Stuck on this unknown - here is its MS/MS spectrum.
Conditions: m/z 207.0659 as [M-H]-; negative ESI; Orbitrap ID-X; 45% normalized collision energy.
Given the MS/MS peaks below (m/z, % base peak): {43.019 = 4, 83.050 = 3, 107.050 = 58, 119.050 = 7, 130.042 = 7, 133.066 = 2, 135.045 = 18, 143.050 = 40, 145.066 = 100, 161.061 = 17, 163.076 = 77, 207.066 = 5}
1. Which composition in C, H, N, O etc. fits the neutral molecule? C11H12O4
2. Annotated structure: Oc1c(C(=O)O)ccc2c1CCCC2O
